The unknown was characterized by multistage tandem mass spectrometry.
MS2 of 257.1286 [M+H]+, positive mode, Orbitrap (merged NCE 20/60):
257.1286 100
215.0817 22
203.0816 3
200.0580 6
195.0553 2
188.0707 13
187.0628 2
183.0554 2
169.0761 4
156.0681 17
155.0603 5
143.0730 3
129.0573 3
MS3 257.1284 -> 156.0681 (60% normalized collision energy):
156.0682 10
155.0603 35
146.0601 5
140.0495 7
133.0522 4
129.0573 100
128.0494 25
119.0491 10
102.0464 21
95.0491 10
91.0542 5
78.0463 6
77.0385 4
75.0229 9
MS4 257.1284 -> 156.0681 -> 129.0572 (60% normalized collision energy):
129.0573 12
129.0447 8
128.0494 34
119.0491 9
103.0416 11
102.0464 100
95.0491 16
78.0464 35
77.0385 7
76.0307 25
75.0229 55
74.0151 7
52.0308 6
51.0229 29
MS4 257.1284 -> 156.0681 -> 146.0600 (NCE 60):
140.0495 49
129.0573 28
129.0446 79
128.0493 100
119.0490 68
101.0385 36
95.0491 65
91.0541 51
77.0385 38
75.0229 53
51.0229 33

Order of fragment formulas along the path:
C15H17N2O2+ -(C5H9O2)-> C10H8N2+ -(CHN)-> C9H7N+
FORMULA: C15H16N2O2
SMILES: COC(=O)c1ccc2nccc(N3CCCC3)c2c1
